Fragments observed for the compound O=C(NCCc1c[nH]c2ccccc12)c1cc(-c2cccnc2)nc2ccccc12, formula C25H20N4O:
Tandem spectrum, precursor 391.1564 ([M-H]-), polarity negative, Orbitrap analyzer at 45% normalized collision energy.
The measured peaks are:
41.998; I=100 CNO-,
205.076; I=86 C14H9N2-,
223.087; I=12
